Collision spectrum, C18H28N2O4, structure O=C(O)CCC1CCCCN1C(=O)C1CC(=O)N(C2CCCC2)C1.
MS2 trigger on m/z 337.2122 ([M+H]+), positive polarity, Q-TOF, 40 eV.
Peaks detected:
140.1079 999 C8H14NO+
98.0975 266 C6H12N+
240.1239 62 C12H18NO4+
123.0817 47 C8H11O+
158.1182 40 C8H16NO2+
84.0454 25 C4H6NO+
95.0863 20 C7H11+
CCS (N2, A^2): 177.0
